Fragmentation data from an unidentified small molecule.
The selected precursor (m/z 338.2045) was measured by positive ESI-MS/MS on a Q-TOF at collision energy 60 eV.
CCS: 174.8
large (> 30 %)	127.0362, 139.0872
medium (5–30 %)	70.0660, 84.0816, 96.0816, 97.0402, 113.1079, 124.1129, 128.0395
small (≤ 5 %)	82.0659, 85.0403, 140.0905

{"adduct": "[M+H]+", "neutral_mass": "337.1966", "precursor_ion": "C18H26F2N3O+", "formula": "C18H25F2N3O", "smiles": "CCC(NC(=O)N1CCC(N2CCCC2)C1)c1cc(F)ccc1F"}
